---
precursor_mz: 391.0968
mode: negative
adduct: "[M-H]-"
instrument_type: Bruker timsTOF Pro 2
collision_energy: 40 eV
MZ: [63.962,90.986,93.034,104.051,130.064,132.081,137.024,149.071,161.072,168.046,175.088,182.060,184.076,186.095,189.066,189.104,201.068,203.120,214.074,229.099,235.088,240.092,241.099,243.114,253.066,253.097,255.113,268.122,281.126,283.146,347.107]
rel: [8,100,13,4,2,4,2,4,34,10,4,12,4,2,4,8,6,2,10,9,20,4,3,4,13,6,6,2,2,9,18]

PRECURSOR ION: C18H19N2O6S-
FRAGMENTS: 235.088 C15H11N2O-, 161.072 C9H9N2O-, 90.986 C2H3O2S-
FORMULA: C18H20N2O6S
SMILES: Cc1oc(CN(C)C(=O)c2cccc(N3CCCS3(=O)=O)c2)cc1C(=O)O
